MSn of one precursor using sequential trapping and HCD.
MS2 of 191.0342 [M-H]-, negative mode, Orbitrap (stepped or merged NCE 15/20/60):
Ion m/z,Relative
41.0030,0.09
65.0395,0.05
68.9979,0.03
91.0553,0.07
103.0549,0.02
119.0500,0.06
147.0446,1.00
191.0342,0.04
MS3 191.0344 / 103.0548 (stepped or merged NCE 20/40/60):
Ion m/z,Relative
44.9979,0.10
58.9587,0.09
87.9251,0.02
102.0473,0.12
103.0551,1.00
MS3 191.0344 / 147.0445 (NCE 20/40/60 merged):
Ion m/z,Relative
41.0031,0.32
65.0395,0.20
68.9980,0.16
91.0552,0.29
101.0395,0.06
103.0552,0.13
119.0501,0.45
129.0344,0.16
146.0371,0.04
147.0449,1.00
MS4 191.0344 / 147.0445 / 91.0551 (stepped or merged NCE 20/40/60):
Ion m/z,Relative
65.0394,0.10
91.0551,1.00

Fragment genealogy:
C10H7O4-, minus C2O4 gives C8H7-
C10H7O4-, minus CO2 gives C9H7O2-, minus C2O2 gives C7H7-
1. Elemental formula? C10H8O4
2. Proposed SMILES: O=C(O)C1=Cc2cccc(O)c2OC1
